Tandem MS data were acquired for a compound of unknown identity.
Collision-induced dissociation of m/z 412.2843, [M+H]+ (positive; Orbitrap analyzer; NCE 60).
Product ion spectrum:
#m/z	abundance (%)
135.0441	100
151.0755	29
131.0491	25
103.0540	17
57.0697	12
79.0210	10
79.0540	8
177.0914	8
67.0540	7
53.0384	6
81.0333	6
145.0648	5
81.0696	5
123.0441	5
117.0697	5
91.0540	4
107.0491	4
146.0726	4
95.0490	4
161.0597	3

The [M+H]+ assignment implies a neutral mass of 412.2843 - 1.0073 = 411.2770 Da.
Mass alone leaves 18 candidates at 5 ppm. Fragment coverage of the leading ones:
C26H37NO3 -0.8 ppm, 96%
C20H38N5O2P +1.7 ppm, 96%
C19H34FN7O2 +3.0 ppm, 96%
C23H38FNO4 -3.6 ppm, 83%
Coverage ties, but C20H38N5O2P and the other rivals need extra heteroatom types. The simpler C26H37NO3 is right (-0.8 ppm; RDBE 9).
Top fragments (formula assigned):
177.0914 C11H13O2+, loss of C15H25NO
135.0441 C8H7O2+, loss of C18H31NO
131.0491 C9H7O+, loss of C17H31NO2
103.0540 C8H7+, loss of C18H31NO3
79.0540 C6H7+, loss of C20H31NO3
67.0540 C5H7+, loss of C21H31NO3
57.0697 C4H9+, loss of C22H29NO3; butyl cation
Fragment-to-structure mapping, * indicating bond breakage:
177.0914 *CCC=Cc1ccc2c(c1)OCO2
79.0540 *C=CC=CCC*
57.0697 *CC(C)C
Thus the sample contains Brachystamide b (C26H37NO3), drawn as CC(C)CNC(=O)C=CC=CCCCCCCCCC=Cc1ccc2c(c1)OCO2.
Class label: Benzodioxoles
Organisms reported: Piper retrofractum, Piper sarmentosum and others
